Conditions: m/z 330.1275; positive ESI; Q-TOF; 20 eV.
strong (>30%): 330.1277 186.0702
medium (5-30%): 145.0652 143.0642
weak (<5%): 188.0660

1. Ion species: [M+H]+
2. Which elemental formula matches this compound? C17H19N3O2S
3. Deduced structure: CC(NC(=O)c1snnc1C(C)(C)C)c1cc2ccccc2o1
4. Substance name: N-[1-(1-benzofuran-2-yl)ethyl]-4-tert-butyl-1,2,3-thiadiazole-5-carboxamide
